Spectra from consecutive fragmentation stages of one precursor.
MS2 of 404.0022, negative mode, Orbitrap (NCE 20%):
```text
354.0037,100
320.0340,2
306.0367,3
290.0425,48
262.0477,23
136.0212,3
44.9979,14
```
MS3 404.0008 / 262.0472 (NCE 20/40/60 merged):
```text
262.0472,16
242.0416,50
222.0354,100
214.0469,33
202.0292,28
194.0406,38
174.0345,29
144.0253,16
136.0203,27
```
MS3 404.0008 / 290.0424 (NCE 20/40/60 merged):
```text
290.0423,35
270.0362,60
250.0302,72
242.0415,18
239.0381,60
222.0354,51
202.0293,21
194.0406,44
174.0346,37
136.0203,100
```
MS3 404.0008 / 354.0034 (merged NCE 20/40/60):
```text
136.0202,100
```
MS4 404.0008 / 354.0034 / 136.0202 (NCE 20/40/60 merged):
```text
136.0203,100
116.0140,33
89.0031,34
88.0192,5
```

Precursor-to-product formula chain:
C16H7F5NO4S-, minus C2F2O3S gives C14H7F3NO-
C16H7F5NO4S-, minus CF2O2S gives C15H7F3NO2-
C16H7F5NO4S-, minus H2O3 gives C16H5F5NOS-, minus C9H2F4S gives C7H3FNO-
{"adduct": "[M-H]-", "formula": "C16H8F5NO4S", "class": "Organic oxygen compounds > Organooxygen compounds > Ethers", "smiles": "N#Cc1cc(F)cc(Oc2ccc3c(c2C(F)F)C(O)C(F)(F)S3(=O)=O)c1", "name": "HIF-2alpha-IN-1"}
